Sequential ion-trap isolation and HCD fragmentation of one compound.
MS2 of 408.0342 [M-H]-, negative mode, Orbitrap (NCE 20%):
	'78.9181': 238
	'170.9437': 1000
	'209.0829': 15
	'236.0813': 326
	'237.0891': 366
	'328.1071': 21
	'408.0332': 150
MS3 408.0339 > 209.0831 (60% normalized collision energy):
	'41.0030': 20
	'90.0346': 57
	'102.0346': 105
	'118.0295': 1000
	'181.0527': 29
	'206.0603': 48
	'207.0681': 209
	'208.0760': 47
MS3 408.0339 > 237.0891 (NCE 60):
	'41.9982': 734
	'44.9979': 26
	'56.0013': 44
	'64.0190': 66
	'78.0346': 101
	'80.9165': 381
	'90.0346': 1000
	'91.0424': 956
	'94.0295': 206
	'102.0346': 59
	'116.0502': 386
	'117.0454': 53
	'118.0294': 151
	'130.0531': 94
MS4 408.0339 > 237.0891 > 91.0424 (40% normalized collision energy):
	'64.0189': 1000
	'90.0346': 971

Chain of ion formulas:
C20H15BrN3O2- -(C6H4BrN2O)-> C14H11NO-
C20H15BrN3O2- -(C6H4BrO)-> C14H11N3O- -(C8H6N2O)-> C6H5N-
Formula	C20H16BrN3O2
Smiles	O=C(NN=Cc1ccncc1)c1ccc(COc2ccccc2Br)cc1
